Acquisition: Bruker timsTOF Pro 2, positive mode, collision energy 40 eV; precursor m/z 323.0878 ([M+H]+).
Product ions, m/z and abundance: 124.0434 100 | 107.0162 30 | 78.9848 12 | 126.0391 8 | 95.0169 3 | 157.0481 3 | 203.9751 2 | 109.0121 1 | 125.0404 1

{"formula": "C12H16F2N2O4S", "smiles": "CS(=O)(=O)CCNC(=O)NCCOc1ccc(F)cc1F"}
